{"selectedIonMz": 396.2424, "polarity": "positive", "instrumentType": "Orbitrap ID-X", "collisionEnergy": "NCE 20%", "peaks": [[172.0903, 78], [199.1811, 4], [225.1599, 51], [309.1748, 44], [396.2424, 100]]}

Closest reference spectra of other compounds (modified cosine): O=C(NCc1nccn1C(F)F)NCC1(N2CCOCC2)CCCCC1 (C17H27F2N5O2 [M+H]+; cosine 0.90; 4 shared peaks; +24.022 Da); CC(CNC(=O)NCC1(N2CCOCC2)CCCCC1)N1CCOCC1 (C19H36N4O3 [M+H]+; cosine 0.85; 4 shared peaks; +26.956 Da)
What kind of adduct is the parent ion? [M+H]+
Give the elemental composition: C19H33N5O2S
Annotated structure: CC(C)(C)c1nnc(CNC(=O)NCC2(N3CCOCC3)CCCCC2)s1
